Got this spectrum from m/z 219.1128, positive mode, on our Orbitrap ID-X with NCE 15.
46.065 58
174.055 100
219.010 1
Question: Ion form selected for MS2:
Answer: [M+H]+
Question: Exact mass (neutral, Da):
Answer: 218.1055
Question: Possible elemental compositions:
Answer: C12H14N2O2 (0.0 ppm), C7H15ClN6 (+3.9 ppm)
Question: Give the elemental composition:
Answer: C12H14N2O2
Question: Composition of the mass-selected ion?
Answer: C12H15N2O2+
Question: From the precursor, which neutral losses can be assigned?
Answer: C2H7N (dimethylamine or ethylamine) to 174.055
Question: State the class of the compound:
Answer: Organoheterocyclic compounds / Indoles and derivatives
Question: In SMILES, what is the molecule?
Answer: CN(C)Cc1c[nH]c2cc(C(=O)O)ccc12
